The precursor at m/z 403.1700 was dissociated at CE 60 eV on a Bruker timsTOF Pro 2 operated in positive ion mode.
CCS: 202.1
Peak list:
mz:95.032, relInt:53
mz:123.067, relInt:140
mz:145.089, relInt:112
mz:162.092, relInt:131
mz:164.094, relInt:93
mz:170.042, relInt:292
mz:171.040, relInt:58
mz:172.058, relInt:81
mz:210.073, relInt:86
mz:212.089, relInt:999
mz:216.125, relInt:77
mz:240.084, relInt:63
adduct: [M+H]+
neutral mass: 402.1616
precursor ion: C19H21F2N6O2+
fragments: 240.084 C12H12F2NO2+; 212.089 C11H12F2NO+; 210.073 C11H10F2NO+; 172.058 C8H8F2NO+; 170.042 C8H6F2NO+
formula: C19H20F2N6O2
smiles: CCc1cc(NC2CCCN(c3ccc(OC(F)F)cc3)C2=O)n2ncnc2n1
name: 1-[4-(difluoromethoxy)phenyl]-3-({5-ethyl-[1,2,4]triazolo[1,5-a]pyrimidin-7-yl}amino)piperidin-2-one
